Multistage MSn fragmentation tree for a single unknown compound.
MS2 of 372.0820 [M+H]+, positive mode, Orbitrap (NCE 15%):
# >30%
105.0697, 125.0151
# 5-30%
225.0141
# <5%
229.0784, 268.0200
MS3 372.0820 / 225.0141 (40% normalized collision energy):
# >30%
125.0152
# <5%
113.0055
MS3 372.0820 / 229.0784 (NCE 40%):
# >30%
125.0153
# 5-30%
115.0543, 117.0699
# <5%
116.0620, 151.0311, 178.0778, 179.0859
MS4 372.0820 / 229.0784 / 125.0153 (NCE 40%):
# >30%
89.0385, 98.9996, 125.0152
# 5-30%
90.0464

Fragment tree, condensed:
C20H19ClNO2S+, minus C9H9NO gives C11H10ClOS+
{"formula": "C20H18ClNO2S", "smiles": "CC(NC(=O)c1sccc1OCc1ccc(Cl)cc1)c1ccccc1"}
